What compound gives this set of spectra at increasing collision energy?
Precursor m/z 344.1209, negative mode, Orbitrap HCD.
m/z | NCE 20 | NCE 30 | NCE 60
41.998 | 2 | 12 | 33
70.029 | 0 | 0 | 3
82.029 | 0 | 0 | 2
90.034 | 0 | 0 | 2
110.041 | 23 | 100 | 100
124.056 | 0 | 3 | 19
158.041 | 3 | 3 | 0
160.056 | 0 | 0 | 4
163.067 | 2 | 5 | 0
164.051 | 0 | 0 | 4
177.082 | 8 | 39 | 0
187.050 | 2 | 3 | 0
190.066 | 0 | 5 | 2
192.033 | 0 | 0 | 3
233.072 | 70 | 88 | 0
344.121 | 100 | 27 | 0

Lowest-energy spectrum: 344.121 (C18H16F2N3O2-) on top. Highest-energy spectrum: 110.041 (C6H5FN-) on top.
PRECURSOR_TYPE: [M-H]-
Best-fit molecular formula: C18H17F2N3O2
Structure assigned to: 3-[1-(4-FLUORO-3-METHYLPHENYL)-2-OXOPYRROLIDIN-3-YL]-1-(4-FLUOROPHENYL)UREA
Inferred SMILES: Cc1cc(N2CCC(NC(=O)Nc3ccc(F)cc3)C2=O)ccc1F
